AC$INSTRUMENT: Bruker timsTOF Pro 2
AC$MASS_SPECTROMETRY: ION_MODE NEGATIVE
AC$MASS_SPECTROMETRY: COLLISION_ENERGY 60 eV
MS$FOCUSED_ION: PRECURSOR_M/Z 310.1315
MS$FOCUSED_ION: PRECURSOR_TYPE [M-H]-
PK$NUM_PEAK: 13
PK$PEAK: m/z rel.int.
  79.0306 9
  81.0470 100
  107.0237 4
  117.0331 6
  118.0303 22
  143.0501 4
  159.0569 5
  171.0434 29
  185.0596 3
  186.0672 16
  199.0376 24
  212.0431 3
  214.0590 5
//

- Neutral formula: C16H17N5O2
- Any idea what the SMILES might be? COc1cccc(-c2cc(NC(=O)Cc3ccn[nH]3)n(C)n2)c1
